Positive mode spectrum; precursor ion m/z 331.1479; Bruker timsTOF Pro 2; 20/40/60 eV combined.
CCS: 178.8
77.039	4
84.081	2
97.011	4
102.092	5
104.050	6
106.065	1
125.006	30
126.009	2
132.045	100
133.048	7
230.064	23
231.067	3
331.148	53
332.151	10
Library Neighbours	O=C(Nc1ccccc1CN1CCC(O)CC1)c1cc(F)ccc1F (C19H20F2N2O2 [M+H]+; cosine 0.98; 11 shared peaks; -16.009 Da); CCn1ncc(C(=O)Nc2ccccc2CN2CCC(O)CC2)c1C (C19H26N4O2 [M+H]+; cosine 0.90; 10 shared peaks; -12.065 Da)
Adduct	[M+H]+
Formula	C18H22N2O2S
Fragments	230.064 C13H12NOS+; 132.045 C8H6NO+; 125.006 C6H5OS+
Smiles	Cc1cscc1C(=O)Nc1ccccc1CN1CCC(O)CC1
